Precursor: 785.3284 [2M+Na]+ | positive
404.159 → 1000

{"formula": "C21H23N3O4", "fragments": "404.159 C21H23N3NaO4+", "instrument": "Bruker timsTOF Pro 2", "collision_energy": "20/40/60 eV combined", "ccs": "265.4"}
